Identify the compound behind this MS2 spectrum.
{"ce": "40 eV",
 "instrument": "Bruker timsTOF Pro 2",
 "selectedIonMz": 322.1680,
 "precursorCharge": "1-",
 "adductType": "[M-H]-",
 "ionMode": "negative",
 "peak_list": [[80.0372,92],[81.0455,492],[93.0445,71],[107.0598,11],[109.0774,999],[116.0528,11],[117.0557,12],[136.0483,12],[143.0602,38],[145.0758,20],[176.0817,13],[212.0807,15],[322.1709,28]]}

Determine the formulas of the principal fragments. 109.0774 C6H9N2-, 93.0445 C5H5N2-, 81.0455 C4H5N2-, 80.0372 C4H4N2-. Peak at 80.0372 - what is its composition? C4H4N2-. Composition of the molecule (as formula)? C18H21N5O. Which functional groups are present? amide, benzene ring, pyrazole. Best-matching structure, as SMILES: CCCc1cc(C(=O)Nc2c(C)nn(-c3ccccc3)c2C)[nH]n1.
